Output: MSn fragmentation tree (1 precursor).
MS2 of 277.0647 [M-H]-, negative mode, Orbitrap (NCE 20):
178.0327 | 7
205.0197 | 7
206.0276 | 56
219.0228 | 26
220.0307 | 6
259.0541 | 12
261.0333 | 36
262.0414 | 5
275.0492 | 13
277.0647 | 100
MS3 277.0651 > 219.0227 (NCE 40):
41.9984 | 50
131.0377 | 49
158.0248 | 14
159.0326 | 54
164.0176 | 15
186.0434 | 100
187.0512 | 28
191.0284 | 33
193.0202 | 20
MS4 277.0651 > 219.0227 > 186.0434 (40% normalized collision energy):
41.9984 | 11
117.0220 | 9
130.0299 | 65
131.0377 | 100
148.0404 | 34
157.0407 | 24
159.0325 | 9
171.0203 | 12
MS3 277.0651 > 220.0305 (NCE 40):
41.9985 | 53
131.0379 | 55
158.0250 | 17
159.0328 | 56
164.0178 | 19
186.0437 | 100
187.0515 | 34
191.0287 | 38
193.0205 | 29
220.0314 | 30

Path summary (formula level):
C13H13N2O3S- -(C3H6O)-> C10H7N2O2S- -(HS)-> C10H6N2O2-
C13H13N2O3S- -(C3H5O)-> C10H8N2O2S-
Question: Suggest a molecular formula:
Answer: C13H14N2O3S
Question: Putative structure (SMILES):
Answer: CC1(O)CN(C(=O)c2ccc3c(c2)NC(=O)CS3)C1
